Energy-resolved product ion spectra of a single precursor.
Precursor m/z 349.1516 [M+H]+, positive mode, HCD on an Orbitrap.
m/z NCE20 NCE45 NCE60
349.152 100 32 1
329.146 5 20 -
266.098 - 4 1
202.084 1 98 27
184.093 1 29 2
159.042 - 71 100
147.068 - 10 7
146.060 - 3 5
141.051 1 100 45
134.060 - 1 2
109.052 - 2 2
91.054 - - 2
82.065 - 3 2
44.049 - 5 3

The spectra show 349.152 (C19H20F3N2O+) as the strongest signal at low energy, with 159.042 (C8H6F3+) taking its place at high energy.
- What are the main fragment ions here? 329.146 C19H19F2N2O+; 202.084 C10H11F3N+; 184.093 C10H12F2N+; 159.042 C8H6F3+; 141.051 C8H7F2+
- Identify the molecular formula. C19H19F3N2O
- Predicted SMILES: O=c1cccc2n1CC1CC2CN(Cc2cccc(C(F)(F)F)c2)C1
